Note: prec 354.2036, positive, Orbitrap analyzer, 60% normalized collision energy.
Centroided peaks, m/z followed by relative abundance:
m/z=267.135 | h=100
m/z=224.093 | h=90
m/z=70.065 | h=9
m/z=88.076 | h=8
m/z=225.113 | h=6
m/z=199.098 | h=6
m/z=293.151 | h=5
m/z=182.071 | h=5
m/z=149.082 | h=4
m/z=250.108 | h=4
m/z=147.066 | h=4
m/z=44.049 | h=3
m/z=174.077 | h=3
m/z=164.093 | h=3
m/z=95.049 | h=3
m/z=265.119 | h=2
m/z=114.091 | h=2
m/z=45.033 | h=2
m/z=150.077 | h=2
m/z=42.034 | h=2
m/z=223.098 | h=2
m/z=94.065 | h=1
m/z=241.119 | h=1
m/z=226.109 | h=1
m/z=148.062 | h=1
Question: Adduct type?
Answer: [M+H]+
Question: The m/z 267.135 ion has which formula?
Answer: C14H15N6+
Question: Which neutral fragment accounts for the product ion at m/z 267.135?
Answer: C4H9NO
Question: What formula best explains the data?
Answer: C18H23N7O
Question: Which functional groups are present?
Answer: alcohol, tertiary amine, aniline nitrogen, benzene ring, piperazine, pyrazole, pyrimidine
Question: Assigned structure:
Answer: Cn1ncc2c(Nc3ccccc3)nc(N3CCN(CCO)CC3)nc21
